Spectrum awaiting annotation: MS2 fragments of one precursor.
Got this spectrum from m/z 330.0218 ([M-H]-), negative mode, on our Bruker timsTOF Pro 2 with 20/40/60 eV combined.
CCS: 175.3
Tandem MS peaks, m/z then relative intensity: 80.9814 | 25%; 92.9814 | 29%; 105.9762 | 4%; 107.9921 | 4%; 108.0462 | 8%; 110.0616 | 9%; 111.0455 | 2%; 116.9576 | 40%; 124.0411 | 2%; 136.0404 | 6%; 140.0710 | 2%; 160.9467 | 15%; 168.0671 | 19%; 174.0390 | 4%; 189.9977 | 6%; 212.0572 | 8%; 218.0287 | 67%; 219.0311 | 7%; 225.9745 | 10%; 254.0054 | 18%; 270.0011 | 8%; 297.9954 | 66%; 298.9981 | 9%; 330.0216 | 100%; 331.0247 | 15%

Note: [M-H]- assumed; M = 330.0218 + 1.0073 = 331.0291 Da.
Elemental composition C13H14ClNO5S (+2.9 ppm, RDBE 7), picked from 90 formulas within 10 ppm.
What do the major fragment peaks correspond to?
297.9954 C12H9ClNO4S-, loss of methanol (CH4O)
254.0054 C11H9ClNO2S-, loss of C2H4O3
218.0287 C11H8NO2S-, loss of C2H5ClO3
168.0671 C8H10NO3-, loss of C5H3ClO2S
116.9576 C4H2ClS-, loss of C9H11NO5
92.9814 C5HS-, loss of C8H12ClNO5
80.9814 C4HS-, loss of C9H12ClNO5
Compound: COC(=O)C(NC(=O)c1ccc(Cl)s1)C1CC(C(=O)O)C1; Formula: C13H14ClNO5S
